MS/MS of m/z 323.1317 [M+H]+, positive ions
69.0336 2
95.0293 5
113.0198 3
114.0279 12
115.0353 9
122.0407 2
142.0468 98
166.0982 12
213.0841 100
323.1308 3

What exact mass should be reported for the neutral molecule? 322.1241
Formulas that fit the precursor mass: C15H16F2N4O2 (+0.9 ppm), C10H14N10O3 (-1.9 ppm), C13H15F5N4 (+8.5 ppm); 52 CHNOPSFCl formulas within 10 ppm
Best-fit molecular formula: C15H16F2N4O2
In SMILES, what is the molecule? CN(CC(=O)Nc1cc(F)cc(F)c1)Cc1noc(C2CC2)n1
MS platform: Bruker timsTOF Pro 2
CE: 20/40/60 eV combined
CCS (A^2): 177.7
